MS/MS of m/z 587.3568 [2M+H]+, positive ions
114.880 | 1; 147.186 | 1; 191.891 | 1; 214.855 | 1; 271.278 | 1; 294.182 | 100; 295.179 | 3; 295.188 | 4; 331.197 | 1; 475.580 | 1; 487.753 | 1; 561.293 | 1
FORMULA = C15H23N3O3
PRECURSOR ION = C30H47N6O6+
FRAGMENTS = 294.182 C15H24N3O3+
INSTRUMENT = Bruker timsTOF Pro 2
COLLISION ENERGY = 20 eV
CCS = 242.8
